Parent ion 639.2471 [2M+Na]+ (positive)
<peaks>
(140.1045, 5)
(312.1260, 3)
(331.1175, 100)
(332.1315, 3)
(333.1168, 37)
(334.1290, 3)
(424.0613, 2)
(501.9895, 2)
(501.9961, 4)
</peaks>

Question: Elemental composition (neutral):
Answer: C16H21ClN2O2
Question: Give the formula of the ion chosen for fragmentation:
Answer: C32H42Cl2N4NaO4+
Question: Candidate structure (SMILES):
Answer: CC(=O)NC(C(=O)Nc1ccc(C)c(Cl)c1)C1CCCC1
Question: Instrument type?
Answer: Bruker timsTOF Pro 2
Question: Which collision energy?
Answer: 40 eV
Question: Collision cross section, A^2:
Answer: 247.2
